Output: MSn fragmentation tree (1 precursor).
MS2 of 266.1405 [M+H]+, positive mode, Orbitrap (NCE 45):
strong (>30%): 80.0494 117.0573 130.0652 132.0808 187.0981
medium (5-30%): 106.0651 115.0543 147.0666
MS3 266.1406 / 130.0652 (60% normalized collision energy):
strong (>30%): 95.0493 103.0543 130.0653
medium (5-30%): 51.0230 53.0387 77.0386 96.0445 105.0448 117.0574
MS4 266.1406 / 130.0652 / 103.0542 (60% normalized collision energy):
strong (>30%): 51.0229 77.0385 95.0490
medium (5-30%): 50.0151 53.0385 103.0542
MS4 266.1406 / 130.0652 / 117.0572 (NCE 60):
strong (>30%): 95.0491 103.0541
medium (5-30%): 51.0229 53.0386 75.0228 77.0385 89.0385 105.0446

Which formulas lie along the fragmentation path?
C15H16N5+, minus C6H8N4 gives C9H8N+, minus CHN gives C8H7+
C15H16N5+, minus C6H8N4 gives C9H8N+, minus CH gives C8H7N+
- Anyone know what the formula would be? C15H15N5
- Structure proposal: Cc1cc(C#N)nc(N2CCCC2c2cccnc2)n1
